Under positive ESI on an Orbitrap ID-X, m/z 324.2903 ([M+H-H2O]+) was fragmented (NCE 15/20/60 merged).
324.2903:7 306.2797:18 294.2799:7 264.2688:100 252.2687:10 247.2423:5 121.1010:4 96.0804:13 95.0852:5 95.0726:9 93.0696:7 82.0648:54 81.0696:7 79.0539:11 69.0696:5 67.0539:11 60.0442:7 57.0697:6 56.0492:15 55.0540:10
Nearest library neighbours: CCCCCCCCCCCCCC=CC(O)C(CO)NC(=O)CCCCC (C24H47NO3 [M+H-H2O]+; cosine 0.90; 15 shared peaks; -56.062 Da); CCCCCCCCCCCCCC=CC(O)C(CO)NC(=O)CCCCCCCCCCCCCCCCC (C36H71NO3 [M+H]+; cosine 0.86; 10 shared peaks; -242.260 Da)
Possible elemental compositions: C20H39NO3 (+1.7 ppm)
Molecular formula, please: C20H39NO3
Losses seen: H2O (water) to 306.2797
What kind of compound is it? Sphingolipids / Ceramides
What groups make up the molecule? amide; alcohol; long alkyl chain
Structure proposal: CCCCCCCCCCCCCC=CC(O)C(CO)NC(C)=O
Compound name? N-acetylsphingosine
